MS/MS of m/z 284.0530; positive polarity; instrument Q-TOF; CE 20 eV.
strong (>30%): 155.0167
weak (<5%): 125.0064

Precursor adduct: [M+H]+
Formula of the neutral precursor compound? C11H13N3O2S2
Which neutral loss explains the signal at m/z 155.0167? C4H7N3S
Give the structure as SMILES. CCc1nnc(SCc2cc(C(=O)OC)cs2)[nH]1
